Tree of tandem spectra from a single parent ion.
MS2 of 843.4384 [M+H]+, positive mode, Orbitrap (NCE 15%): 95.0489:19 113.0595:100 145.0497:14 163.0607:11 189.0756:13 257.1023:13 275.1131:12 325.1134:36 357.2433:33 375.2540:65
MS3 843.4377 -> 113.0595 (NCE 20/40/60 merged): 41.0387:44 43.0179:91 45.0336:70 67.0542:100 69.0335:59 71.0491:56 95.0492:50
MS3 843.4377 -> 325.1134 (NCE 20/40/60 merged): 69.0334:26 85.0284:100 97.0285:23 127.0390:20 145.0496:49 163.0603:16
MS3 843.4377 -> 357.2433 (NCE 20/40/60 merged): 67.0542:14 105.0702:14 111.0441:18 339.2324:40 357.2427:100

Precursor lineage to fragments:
C42H67O17+ -(C36H58O15)-> C6H9O2+
C42H67O17+ -(C30H46O7)-> C12H21O10+
C42H67O17+ -(C19H34O14)-> C23H33O3+
Question: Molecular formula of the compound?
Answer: C42H66O17
Question: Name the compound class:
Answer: Steroid lactones
Question: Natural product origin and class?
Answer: Terpenoids; Steroids
Question: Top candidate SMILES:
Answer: COC1CC(OC2CCC3(C)C(CCC4C3CCC3(C)C(C5=CC(=O)OC5)CCC43O)C2)OC(C)C1OC1OC(COC2OC(CO)C(O)C(O)C2O)C(O)C(O)C1O
Question: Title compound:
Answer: Echujin
